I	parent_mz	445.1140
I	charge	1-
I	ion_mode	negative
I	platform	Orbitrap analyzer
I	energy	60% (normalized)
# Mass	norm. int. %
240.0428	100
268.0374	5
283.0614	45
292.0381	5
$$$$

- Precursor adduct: [M-H]-
- Formula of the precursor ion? C22H21O10-
- Observed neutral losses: C6H10O5 (an anhydrohexose) to 283.0614
- Elemental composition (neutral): C22H22O10
- To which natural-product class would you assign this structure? Polyketides / Polycyclic aromatic polyketides / Anthraquinones and anthrones
- Does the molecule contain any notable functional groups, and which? ketone, phenol, alcohol, methoxy, glycoside, benzene ring
- Which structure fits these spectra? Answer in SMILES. c1c(OC)cc(OC2OC(CO)C(O)C(O)C2O)c2c1C(=O)c1cc(C)cc(O)c1C2=O
- What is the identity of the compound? Rheochrysin
- Organism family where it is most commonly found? Polygonaceae
